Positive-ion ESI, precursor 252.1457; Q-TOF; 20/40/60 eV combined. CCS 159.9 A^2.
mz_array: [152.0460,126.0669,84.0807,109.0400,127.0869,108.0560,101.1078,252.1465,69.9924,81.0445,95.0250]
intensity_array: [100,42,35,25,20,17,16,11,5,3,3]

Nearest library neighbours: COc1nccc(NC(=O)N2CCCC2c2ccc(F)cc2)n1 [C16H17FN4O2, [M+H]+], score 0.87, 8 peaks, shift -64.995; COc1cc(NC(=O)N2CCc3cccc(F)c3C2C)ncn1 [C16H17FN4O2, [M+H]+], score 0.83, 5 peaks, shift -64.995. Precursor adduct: [M+H]+. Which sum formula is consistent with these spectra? C11H17N5O2. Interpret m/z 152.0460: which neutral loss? C5H12N2. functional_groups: methoxy; secondary amine; urea; piperidine; pyrimidine. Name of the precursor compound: 3-(2-methoxypyrimidin-4-yl)-1-[(3S)-piperidin-3-yl]urea. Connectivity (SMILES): COc1nccc(NC(=O)NC2CCCNC2)n1.
